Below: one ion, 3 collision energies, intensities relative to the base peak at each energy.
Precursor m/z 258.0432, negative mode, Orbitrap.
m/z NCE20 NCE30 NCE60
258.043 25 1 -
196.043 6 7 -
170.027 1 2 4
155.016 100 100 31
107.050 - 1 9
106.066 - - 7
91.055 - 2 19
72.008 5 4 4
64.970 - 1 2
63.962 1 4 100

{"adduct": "[M-H]-", "fragments": "91.055 C7H7-, 63.962 O2S-", "formula": "C10H13NO5S", "smiles": "C(O)C(NS(=O)(=O)c1cccc(C)c1)C(=O)O"}
